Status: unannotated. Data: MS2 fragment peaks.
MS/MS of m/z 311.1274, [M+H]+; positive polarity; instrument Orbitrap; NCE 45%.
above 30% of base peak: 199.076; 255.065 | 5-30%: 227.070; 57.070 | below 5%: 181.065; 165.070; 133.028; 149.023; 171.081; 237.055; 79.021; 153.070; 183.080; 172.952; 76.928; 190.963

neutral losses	C4H8 (butene) to 255.065
formula	C19H18O4
smiles	CCCCOc1ccc(-c2cc3ccc(O)cc3oc2=O)cc1
